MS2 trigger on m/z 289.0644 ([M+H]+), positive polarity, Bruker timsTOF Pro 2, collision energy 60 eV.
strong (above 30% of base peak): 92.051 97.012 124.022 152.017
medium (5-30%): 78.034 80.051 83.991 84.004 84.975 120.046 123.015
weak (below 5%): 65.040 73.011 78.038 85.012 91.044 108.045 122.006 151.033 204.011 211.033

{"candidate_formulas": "C14H12N2O3S (+0.9 ppm), C9H15F2O6P (-1.1 ppm), C10H15ClF2O5 (-1.7 ppm), C9H7F3N6O2 (-3.9 ppm), C15H5FN6 (+4.0 ppm); 56 CHNOPSFCl formulas within 10 ppm", "formula": "C14H12N2O3S", "precursor_ion": "C14H13N2O3S+", "fragments": "152.017 C7H6NOS+, 124.022 C6H6NS+, 123.015 C6H5NS+, 120.046 C7H6NO+, 92.051 C6H6N+, 83.991 C3H2NS+", "rdbe": "10", "groups": "carboxylic acid; amide; benzene ring; thiazole", "smiles": "O=C(O)c1ccc(NC(=O)c2csc(C3CC3)n2)cc1"}
